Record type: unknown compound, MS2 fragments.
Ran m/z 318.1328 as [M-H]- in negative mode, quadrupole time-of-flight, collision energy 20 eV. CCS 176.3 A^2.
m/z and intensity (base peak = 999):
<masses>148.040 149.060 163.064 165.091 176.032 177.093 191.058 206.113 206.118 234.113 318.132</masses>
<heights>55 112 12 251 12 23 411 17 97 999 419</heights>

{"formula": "C15H20F3NO3", "rdbe": "5", "smiles": "c1c(C(C)NC(=O)CC(F)(F)F)ccc(OC(C)C)c1OC", "name": "3,3,3-trifluoro-N-{1-[3-methoxy-4-(propan-2-yloxy)phenyl]ethyl}propanamide"}
